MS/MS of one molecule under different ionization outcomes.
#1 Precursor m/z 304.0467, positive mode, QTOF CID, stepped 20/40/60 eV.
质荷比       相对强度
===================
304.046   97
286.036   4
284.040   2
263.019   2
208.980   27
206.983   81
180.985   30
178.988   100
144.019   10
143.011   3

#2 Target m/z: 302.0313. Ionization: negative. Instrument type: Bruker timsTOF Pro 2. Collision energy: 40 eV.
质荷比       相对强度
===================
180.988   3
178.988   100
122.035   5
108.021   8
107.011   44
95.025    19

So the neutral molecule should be 303.0394 from 304.0467 as [M+H]+; 303.0386 from 302.0313 as [M-H]-.
MolecularFormula:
C12H9ClF3N3O
Major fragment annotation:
from the [M+H]+ precursor, 286.036 C12H8ClF3N3+, 206.983 C8H3ClF3O+, 178.988 C7H3ClF3+, 143.011 C7H2F3+
Compound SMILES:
Cn1cc(NC(=O)c2cc(Cl)cc(C(F)(F)F)c2)cn1
